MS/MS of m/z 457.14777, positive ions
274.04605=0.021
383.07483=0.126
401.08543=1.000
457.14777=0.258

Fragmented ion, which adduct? [M+H]+
exact_mass_neutral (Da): 456.1387
What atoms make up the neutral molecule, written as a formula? C23H25ClN4O2S
What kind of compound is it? Thienodiazepines
Structure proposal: Cc1sc2c(c1C)C(c1ccc(Cl)cc1)=NC(CC(=O)OC(C)(C)C)c1nnc(C)n1-2
What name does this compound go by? (-)-JQ1
MS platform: Orbitrap ID-X
Which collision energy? NCE 20
